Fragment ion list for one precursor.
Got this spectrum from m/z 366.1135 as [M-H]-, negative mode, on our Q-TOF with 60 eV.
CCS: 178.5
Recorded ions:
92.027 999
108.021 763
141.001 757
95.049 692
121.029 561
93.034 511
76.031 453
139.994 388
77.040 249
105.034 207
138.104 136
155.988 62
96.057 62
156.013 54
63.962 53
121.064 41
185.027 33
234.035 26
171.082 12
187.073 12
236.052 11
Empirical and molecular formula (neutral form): C16H21N3O5S. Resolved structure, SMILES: CCOc1ccc(S(=O)(=O)Nc2cc(C)n(C(C)C)n2)cc1C(=O)O. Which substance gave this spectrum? 2-ethoxy-5-{[5-methyl-1-(propan-2-yl)-1H-pyrazol-3-yl]sulfamoyl}benzoic acid.
